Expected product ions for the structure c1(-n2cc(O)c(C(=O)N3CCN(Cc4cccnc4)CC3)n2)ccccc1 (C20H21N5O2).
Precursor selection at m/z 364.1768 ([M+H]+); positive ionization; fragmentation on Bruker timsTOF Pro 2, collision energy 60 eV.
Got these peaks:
dominant (>30%): [92.0504 [C6H6N+]	94.0662 [C6H8N+]	104.0501 [C7H6N+]	187.0507 [C10H7N2O2+]]
intermediate (5-30%): [77.0396 [C6H5+]	85.0768 [C4H9N2+]	93.0579 [C6H7N+]	132.0452]
minor (<5%): [178.1346 [C10H16N3+]	186.0655 [C10H8N3O+]]
